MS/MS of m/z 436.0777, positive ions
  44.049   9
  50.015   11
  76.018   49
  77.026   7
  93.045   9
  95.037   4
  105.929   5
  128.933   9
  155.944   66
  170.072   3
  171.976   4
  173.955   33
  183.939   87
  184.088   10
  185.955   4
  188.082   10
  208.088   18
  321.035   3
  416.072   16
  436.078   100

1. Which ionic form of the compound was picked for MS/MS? [M+H]+
2. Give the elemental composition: C18H19BrFN5O2
3. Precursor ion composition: C18H20BrFN5O2+
4. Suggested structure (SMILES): CCc1nc(N2CC3CN(C(=O)c4cncc(Br)c4)CC3C2)[nH]c(=O)c1F
5. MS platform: Orbitrap ID-X, MSn scans merged into one pseudo-MS2
6. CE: NCE 20/40/45/60 merged
